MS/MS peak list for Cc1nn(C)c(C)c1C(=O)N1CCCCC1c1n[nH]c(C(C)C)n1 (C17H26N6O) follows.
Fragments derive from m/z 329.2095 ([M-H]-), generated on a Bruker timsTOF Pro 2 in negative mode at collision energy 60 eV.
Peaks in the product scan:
<mzs>176.119 174.104 161.096 160.088 150.101 149.096 148.089 134.071 123.080 119.050 108.056</mzs>
<intensities>0.20 0.18 0.20 1.00 0.10 0.04 0.06 0.05 0.16 0.06 0.19</intensities>
